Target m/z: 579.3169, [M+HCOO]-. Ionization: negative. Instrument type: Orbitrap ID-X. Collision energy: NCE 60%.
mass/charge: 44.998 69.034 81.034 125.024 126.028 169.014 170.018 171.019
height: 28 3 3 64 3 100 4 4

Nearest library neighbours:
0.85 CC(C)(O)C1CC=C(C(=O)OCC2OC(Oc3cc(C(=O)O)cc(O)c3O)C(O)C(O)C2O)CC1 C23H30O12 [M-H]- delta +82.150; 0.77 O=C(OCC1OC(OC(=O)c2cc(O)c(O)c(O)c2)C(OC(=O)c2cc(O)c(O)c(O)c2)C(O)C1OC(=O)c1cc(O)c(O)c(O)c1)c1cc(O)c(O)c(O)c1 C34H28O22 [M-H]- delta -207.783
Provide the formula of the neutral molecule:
C30H46O8
To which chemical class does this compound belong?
Steroids and steroid derivatives / Steroid lactones
npclassifier:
Terpenoids; Steroids; Cardenolides
What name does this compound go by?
Neriifolin
Proposed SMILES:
COC1C(O)C(C)OC(OC2CCC3(C)C(CCC4C3CCC3(C)C(C5=CC(=O)OC5)CCC43O)C2)C1O
Which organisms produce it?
Nerium oleander, Thevetia peruviana, Cerbera manghas and 5 more
